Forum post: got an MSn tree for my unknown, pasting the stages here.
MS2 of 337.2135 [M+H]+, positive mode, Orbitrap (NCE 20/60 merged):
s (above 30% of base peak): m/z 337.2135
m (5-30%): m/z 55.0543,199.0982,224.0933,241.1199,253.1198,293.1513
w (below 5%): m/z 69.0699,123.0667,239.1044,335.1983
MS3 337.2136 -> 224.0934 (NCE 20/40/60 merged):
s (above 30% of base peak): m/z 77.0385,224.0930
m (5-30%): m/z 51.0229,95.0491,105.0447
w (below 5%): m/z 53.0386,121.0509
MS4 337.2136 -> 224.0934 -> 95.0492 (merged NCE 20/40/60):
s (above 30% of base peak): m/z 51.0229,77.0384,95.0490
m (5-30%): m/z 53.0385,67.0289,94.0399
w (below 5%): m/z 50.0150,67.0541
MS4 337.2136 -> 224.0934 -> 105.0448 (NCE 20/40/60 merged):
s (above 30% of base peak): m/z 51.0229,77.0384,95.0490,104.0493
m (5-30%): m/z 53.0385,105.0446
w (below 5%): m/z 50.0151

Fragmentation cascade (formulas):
C19H25N6+ -(C7H15N)-> C12H10N5+
Deduce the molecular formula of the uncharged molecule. C19H24N6. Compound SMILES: CC1CC(C)CN(c2nc(Nc3ccccc3)c3cnn(C)c3n2)C1.
